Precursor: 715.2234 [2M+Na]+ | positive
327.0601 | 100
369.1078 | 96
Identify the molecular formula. C12H21F3N2O4S. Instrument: Bruker timsTOF Pro 2. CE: 60 eV. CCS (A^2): 239.9.
